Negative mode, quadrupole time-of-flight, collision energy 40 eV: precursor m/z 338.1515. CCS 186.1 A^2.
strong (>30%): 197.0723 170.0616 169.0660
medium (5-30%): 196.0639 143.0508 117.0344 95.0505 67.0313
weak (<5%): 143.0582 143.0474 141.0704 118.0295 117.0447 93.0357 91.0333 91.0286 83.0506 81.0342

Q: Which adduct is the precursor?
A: [M-H]-
Q: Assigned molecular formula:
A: C19H21N3O3
Q: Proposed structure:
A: O=C(NCC1CCCC1O)c1oc2ccccc2c1Cn1cccn1
Q: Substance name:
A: N-{[(1S,2R)-2-hydroxycyclopentyl]methyl}-3-[(1H-pyrazol-1-yl)methyl]-1-benzofuran-2-carboxamide
